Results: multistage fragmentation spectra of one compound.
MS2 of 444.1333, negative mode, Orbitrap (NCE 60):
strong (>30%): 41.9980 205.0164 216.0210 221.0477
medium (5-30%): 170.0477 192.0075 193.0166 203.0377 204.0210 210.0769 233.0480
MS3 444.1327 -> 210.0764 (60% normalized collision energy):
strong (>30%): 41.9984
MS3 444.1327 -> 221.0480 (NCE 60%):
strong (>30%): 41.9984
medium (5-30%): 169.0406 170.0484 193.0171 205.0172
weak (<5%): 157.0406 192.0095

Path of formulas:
C22H23ClN3O5- -(C12H11ClN2O)-> C10H12NO4-
C22H23ClN3O5- -(C11H13NO4)-> C11H10ClN2O-
So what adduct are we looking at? [M-H]-
Top-ranked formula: C22H24ClN3O5
Name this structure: 7'-CHLORO-1-(3,4,5-TRIMETHOXYBENZOYL)-3',4'-DIHYDRO-1'H-SPIRO[PIPERIDINE-4,2'-QUINAZOLIN]-4'-ONE
Translate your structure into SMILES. N1C(=O)c2ccc(Cl)cc2NC12CCN(C(=O)c1cc(OC)c(OC)c(OC)c1)CC2
